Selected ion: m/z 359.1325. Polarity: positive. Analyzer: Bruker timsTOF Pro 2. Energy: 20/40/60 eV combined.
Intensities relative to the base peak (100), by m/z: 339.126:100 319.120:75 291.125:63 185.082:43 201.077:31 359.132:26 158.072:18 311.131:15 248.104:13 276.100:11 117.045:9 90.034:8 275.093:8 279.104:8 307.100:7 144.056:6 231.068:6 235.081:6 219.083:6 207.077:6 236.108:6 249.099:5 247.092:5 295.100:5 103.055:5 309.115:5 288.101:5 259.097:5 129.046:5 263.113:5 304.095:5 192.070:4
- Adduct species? [M+H]+
- what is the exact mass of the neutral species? 358.1241
- What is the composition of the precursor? C18H17F2N4O2+
- Assigned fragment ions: 339.126 C18H16FN4O2+; 319.120 C18H15N4O2+; 291.125 C17H15N4O+
- Label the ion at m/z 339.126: C18H16FN4O2+
- Losses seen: FH (hydrogen fluoride) to 339.126
- What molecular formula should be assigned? C18H16F2N4O2
- Rings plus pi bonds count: 12
- Which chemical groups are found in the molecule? amide, methoxy, benzene ring
- Compound: 2,2-difluoro-2-(4-methoxyphenyl)-N-[3-(5-methyl-1H-1,2,4-triazol-3-yl)phenyl]acetamide
- Structure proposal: COc1ccc(C(F)(F)C(=O)Nc2cccc(-c3n[nH]c(C)n3)c2)cc1
